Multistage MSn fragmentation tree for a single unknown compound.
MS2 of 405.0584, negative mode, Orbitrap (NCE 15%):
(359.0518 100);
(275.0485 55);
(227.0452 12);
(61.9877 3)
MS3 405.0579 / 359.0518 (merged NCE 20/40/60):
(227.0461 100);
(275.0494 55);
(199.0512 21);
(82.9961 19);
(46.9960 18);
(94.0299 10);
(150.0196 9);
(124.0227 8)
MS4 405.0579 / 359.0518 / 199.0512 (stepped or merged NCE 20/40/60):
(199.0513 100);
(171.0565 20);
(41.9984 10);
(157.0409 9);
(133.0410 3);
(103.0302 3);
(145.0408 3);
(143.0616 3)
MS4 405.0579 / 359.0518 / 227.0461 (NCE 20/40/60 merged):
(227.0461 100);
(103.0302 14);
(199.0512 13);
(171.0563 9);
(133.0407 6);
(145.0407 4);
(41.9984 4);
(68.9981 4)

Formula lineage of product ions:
C18H17N2O5S2-, minus CH2O2 gives C17H15N2O3S2-, minus C6H8OS2 gives C11H7N2O2-
C18H17N2O5S2-, minus CH2O2 gives C17H15N2O3S2-, minus C5H8S2 gives C12H7N2O3-
Question: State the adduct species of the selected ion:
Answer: [M+HCOO]-
Question: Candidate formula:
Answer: C17H16N2O3S2
Question: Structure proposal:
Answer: CSc1ncccc1C(=O)NCC(O)(c1ccoc1)c1cccs1
